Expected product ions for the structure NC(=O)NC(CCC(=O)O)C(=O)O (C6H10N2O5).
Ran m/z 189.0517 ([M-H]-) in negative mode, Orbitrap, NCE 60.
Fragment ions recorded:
m/z|Intensity|assignment
41.998|0.19|CNO-
44.998|0.07|CHO2-
74.024|0.05|C2H4NO2-
102.056|1.00|C4H8NO2-
128.035|0.15|C5H6NO3-
